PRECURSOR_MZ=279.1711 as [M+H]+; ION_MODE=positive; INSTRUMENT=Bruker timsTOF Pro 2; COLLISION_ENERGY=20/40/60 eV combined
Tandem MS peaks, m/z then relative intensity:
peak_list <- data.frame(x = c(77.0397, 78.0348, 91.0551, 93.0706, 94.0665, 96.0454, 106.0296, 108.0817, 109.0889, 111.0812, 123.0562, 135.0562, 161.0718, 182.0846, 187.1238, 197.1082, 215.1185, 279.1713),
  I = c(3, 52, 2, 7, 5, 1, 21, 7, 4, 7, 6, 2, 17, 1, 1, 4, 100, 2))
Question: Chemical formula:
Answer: C15H22N2O3
Question: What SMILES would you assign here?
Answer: c1(C(=O)NCC2(O)CC(OCC)C2(C)C)ccccn1
Question: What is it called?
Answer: N-[(3-ethoxy-1-hydroxy-2,2-dimethylcyclobutyl)methyl]pyridine-2-carboxamide
